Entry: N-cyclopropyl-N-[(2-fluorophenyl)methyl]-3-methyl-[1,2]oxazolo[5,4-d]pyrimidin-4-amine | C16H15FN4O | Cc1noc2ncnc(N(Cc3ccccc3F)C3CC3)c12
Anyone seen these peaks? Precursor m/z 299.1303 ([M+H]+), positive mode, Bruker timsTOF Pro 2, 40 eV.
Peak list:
(83.0296, 6)
(109.0452, 100) <C7H6F+>
(148.0516, 2) <C7H6N3O+>
(162.0648, 3)
